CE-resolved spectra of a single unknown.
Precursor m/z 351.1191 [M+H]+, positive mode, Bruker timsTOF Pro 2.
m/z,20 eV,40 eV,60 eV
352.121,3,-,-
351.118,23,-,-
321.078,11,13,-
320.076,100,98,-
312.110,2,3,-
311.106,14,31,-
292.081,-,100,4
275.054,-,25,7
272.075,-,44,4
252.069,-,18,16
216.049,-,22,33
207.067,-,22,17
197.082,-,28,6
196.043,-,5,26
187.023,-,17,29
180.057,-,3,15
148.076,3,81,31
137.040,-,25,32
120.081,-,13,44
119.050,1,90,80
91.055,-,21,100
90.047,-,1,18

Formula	C15H13F3N6O
Smiles	CNC(=O)c1cccc(CNc2nc(C(F)(F)F)nc3[nH]cnc23)c1
